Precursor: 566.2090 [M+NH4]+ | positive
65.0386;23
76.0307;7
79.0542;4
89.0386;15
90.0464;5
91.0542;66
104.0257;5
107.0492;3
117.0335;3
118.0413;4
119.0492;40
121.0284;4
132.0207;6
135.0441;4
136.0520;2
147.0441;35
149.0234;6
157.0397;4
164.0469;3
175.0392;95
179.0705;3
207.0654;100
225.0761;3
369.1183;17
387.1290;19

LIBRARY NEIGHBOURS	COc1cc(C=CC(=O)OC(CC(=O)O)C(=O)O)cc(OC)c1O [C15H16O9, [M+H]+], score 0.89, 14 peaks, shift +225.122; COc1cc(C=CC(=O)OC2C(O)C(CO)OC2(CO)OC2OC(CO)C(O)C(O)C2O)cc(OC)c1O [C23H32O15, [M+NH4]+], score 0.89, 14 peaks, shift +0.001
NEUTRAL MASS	548.1741
FORMULA	C23H32O15
FRAGMENTS	207.0654 C11H11O4+; 175.0392 C10H7O3+; 147.0441 C9H7O2+; 119.0492 C8H7O+; 91.0542 C7H7+
CLASS	Hydroxycinnamic acids and derivatives
SMILES	COc1cc(C=CC(=O)OCC2OC(OC3(CO)OC(CO)C(O)C3O)C(O)C(O)C2O)cc(OC)c1O
NAME	Sibiricose A1
MAIN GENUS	Polygala
INSTRUMENT	Orbitrap ID-X, MSn scans merged into one pseudo-MS2
COLLISION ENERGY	NCE 15/20/40/60 merged
